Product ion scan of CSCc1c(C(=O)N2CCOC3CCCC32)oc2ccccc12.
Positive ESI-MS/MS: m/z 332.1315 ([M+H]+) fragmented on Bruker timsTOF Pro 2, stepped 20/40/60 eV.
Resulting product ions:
+ (≤ 5 %):
115.0544 [C9H7+]	205.0325 [C11H9O2S+]	332.1319 [C18H22NO3S+]
++ (5–30 %):
77.0388 [C6H5+]	103.0545 [C8H7+]	131.0495 [C9H7O+]
+++ (> 30 %):
159.0446 [C10H7O2+]	284.1289 [C17H18NO3+]
CCS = 177.3
